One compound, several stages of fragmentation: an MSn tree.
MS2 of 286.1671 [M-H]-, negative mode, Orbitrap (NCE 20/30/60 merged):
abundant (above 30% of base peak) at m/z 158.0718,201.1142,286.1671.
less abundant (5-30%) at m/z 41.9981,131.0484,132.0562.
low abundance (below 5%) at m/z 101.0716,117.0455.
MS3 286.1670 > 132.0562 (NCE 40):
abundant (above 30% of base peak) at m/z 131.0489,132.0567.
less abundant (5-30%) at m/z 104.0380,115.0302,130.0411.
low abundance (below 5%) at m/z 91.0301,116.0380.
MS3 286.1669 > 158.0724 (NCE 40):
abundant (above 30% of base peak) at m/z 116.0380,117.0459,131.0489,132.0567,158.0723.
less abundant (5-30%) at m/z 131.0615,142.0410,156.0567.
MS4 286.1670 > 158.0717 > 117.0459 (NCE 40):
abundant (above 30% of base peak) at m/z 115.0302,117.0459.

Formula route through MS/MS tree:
C15H20N5O- -(C8H14N2O)-> C7H6N3-
C15H20N5O- -(C6H12N2O)-> C9H8N3- -(C2H3N)-> C7H5N2-
{"formula": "C15H21N5O", "smiles": "CN(C)CC(=O)N1CCN(c2cccc3[nH]cnc23)CC1"}
